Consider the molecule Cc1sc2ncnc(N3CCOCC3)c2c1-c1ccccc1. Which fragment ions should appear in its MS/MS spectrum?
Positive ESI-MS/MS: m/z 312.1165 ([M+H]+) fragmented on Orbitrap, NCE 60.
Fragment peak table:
mz,intensity,formula
44.0495,25,C2H6N+
167.0730,10,
180.0809,8,
181.0888,11,
200.0528,38,
225.0483,12,C13H9N2S+
227.0639,28,C13H11N2S+
239.0636,9,C14H11N2S+
240.0593,22,C13H10N3S+
241.0795,96,
268.0904,63,C15H14N3S+
312.1166,100,C17H18N3OS+
